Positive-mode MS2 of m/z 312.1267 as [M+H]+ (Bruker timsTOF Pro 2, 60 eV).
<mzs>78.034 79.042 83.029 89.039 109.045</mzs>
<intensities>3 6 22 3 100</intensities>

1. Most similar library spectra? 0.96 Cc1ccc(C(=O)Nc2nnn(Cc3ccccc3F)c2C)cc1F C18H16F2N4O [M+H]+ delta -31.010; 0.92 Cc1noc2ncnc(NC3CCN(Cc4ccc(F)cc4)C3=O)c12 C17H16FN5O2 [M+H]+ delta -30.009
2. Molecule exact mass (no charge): 311.1182
3. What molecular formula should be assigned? C16H14FN5O
4. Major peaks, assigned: 109.045 C7H6F+
5. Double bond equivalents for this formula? 12
6. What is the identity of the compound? N-{1-[(2-fluorophenyl)methyl]-5-methyl-1H-1,2,3-triazol-4-yl}pyridine-3-carboxamide
7. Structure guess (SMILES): Cc1c(NC(=O)c2cccnc2)nnn1Cc1ccccc1F
